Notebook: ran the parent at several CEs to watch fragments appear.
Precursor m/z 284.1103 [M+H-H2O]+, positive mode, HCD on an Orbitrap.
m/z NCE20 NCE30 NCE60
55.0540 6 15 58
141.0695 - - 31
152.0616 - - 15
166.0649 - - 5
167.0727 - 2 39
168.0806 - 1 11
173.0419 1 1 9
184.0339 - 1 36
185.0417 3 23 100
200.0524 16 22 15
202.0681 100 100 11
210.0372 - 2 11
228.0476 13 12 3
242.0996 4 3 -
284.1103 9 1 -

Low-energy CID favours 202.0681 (C12H12NS+), whereas high-energy CID favours 185.0417 (C12H9S+).
fragments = 228.0476 C13H10NOS+; 210.0372 C13H8NS+; 202.0681 C12H12NS+; 200.0524 C12H10NS+; 185.0417 C12H9S+; 184.0339 C12H8S+; 55.0540 C4H7+
formula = C17H19NO2S
name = 2-cyclopropyl-N-{2-hydroxy-2-[4-(thiophen-2-yl)phenyl]ethyl}acetamide
smiles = O=C(CC1CC1)NCC(O)c1ccc(-c2cccs2)cc1
